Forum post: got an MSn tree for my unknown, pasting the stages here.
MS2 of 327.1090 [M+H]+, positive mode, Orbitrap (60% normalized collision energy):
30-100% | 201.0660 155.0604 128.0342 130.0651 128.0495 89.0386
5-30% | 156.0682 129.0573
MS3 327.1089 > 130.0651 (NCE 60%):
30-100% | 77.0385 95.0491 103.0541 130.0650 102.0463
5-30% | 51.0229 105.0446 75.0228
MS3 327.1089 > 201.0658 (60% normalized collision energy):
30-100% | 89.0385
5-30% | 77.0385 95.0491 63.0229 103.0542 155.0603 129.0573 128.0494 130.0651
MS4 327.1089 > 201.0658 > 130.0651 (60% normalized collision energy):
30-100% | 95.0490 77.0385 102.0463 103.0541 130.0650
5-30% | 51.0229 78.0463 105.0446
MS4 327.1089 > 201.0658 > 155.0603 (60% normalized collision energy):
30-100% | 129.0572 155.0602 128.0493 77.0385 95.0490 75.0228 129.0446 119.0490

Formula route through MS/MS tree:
C16H15N4O4+ -(C5H6N2O2)-> C11H9N2O2+ -(CH2O2)-> C10H7N2+
1. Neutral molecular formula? C16H14N4O4
2. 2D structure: Cc1ocnc1C(=O)NCc1cccc(-n2ccc(C(=O)O)n2)c1
